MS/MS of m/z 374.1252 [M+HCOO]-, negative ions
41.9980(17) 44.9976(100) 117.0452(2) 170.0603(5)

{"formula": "C19H15N5O", "fragments": "41.9980 CNO-", "diagnostic_ions": "41.9980 = cyanate", "groups": "amide; benzene ring; pyridine", "smiles": "O=C(NCc1cn(-c2cccnc2)nn1)c1cccc2ccccc12", "name": "N-{[1-(pyridin-3-yl)-1H-1,2,3-triazol-4-yl]methyl}naphthalene-1-carboxamide", "instrument": "Orbitrap ID-X", "collision_energy": "60% (normalized)"}
